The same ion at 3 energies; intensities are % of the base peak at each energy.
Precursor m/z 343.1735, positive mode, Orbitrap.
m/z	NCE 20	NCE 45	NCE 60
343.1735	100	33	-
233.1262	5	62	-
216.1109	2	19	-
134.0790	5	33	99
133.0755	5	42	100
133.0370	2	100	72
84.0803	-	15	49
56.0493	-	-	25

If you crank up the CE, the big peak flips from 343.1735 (C16H24N4NaO3+) to 133.0755 (C8H9N2+).
ADDUCT	[M+Na]+
FORMULA	C16H24N4O3
SMILES	Cc1cnc(OC2CCN(C(=O)NCC3CCCO3)CC2)nc1
